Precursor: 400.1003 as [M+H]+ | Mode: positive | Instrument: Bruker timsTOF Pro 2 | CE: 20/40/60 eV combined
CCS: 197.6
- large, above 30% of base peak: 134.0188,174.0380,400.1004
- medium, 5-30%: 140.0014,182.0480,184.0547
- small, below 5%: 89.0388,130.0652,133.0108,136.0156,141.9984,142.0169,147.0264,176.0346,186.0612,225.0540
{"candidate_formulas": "C12H18FN3O11 (+1.2 ppm), C17H17N7OS2 (-1.4 ppm), C19H18ClN5OS (+2.4 ppm), C19H17F4NO2S (+3.5 ppm); 179 CHNOPSFCl formulas within 10 ppm", "formula": "C19H18ClN5OS", "fragments": "182.0480 C8H9ClN3+, 174.0380 C10H8NS+, 140.0014 C5H3ClN3+", "smiles": "O=C(NCc1nc(-c2ccccc2)cs1)c1nc(N2CCCC2)ncc1Cl"}
